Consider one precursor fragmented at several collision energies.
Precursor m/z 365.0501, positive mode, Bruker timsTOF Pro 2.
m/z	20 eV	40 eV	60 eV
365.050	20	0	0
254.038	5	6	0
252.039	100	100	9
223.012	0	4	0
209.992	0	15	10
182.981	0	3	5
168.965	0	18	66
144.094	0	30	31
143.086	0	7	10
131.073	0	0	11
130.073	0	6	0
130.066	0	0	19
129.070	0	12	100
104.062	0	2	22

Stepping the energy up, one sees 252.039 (C12H15BrN+) lose its lead to 129.070 (C10H9+).
adduct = [M+H]+
fragments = 252.039 C12H15BrN+; 209.992 C9H9BrN+; 168.965 C7H6Br+; 144.094 C11H12+; 129.070 C10H9+; 104.062 C8H8+
formula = C16H17BrN2O3
smiles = c1(Br)ccc(C2CC(C)N(Cc3nc(C(=O)O)co3)C2)cc1
name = 2-{[4-(4-bromophenyl)-2-methylpyrrolidin-1-yl]methyl}-1,3-oxazole-4-carboxylic acid
